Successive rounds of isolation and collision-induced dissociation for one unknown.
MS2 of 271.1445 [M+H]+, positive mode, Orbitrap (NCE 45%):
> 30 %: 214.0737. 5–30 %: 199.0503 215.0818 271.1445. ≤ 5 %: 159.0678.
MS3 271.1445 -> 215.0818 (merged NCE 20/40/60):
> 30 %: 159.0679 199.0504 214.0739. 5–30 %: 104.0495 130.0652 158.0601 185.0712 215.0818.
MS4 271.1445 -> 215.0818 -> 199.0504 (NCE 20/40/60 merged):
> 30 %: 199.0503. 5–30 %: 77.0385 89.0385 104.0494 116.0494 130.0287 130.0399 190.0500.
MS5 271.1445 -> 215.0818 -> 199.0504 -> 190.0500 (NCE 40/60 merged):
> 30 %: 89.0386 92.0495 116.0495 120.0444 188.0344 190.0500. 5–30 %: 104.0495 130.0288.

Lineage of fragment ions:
C16H19N2O2+ -(C4H8)-> C12H11N2O2+ -(CH4)-> C11H7N2O2+
1. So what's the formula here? C16H18N2O2
2. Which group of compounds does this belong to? Quinolines and derivatives / Pyrroloquinolines
3. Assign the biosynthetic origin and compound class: Alkaloids / Anthranilic acid alkaloids / Acridone alkaloids
4. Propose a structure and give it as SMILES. CCC(C)C1NC(=O)c2c1n(C)c1ccccc1c2=O
5. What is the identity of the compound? Quinolactacin A
6. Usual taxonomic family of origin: Trichocomaceae
